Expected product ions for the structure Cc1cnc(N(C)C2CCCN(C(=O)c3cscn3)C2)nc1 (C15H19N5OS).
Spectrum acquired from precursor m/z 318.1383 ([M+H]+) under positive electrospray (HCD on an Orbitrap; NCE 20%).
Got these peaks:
105.0331[7]
141.0111[2]
191.0809[8]
195.0583[29] <C9H11N2OS+>
216.1135[2] <C12H14N3O+>
318.1384[100] <C15H20N5OS+>
